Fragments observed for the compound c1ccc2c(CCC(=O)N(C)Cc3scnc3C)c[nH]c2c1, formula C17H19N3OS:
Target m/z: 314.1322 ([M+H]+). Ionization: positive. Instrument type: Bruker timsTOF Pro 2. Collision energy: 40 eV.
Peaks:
> Peak: 85.011 / 0.09
> Peak: 100.022 / 0.05
> Peak: 102.038 / 0.04
> Peak: 112.022 / 0.76
> Peak: 130.066 / 1.00
> Peak: 144.081 / 0.04
> Peak: 172.077 / 0.05
> Peak: 241.080 / 0.15
CCS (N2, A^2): 162.5
